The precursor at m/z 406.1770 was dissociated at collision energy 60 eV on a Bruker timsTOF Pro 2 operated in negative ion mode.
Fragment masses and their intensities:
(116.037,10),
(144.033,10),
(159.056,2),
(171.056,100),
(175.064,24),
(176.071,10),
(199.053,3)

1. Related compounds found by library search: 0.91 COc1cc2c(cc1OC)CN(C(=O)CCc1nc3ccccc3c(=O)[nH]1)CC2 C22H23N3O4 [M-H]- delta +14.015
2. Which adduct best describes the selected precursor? [M-H]-
3. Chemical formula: C23H25N3O4
4. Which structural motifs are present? amide; methoxy; benzene ring; pyrrolidine; pyrimidine
5. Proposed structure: COc1ccc(C2CCCN2C(=O)CCc2nc(=O)c3ccccc3[nH]2)cc1OC
